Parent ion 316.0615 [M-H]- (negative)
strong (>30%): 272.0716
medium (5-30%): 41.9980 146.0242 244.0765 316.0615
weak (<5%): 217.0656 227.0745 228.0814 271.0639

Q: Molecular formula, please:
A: C19H11NO4
Q: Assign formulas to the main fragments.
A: 272.0716 C18H10NO2-; 244.0765 C17H10NO-; 146.0242 C8H4NO2-; 41.9980 CNO-
Q: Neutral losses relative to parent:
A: CO2 (carbon dioxide) to 272.0716
Q: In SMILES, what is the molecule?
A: O=C(O)c1cc2ccccc2cc1N1C(=O)c2ccccc2C1=O
Q: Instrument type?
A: Orbitrap ID-X
Q: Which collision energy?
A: stepped or merged NCE 15/20/30/60
